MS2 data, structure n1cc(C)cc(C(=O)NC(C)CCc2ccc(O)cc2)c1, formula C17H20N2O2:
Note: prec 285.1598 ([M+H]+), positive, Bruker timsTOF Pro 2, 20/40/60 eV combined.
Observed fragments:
77.039	3
78.034	5
92.050	20
94.066	33
107.050	24
110.061	3
120.045	10
122.061	10
137.072	57
285.160	100
Collision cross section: 166.4
